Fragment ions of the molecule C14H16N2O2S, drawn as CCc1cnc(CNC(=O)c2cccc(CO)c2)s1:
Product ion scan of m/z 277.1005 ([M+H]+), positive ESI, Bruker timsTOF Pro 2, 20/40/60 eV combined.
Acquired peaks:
(277.1008, 0.16) <C14H17N2O2S+>, (135.0445, 1.00) <C8H7O2+>, (126.0375, 0.37) <C6H8NS+>, (107.0495, 0.12) <C7H7O+>, (99.0266, 0.06), (89.0391, 0.78) <C7H5+>, (77.0391, 0.05) <C6H5+>
